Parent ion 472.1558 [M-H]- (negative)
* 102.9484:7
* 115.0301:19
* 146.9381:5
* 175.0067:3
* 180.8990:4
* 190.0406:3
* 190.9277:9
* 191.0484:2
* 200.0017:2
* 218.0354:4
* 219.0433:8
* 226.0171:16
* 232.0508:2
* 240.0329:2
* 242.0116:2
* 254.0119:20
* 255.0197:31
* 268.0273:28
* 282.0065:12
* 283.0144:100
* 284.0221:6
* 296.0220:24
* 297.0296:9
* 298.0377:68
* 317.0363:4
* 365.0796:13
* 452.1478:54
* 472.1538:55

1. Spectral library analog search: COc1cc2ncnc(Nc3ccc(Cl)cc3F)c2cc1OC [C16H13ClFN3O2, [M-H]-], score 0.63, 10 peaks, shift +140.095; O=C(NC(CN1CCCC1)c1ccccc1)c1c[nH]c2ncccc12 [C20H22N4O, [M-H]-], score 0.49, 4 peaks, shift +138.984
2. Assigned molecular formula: C23H25ClFN5O3
3. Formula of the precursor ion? C23H24ClFN5O3-
4. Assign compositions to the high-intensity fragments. 452.1478 C23H23ClN5O3-, 365.0796 C19H14ClN4O2-, 282.0065 C14H5ClN3O2-
5. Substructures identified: amide; methoxy; tertiary amine; aniline nitrogen; benzene ring; piperidine; pyrimidine
6. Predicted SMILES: O=C(CN1CCC(Oc2cc3c(Nc4cccc(Cl)c4F)ncnc3cc2OC)CC1)NC
7. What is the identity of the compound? Sapitinib
8. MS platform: Orbitrap ID-X, MSn scans merged into one pseudo-MS2
9. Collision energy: stepped or merged NCE 20/30/40/60
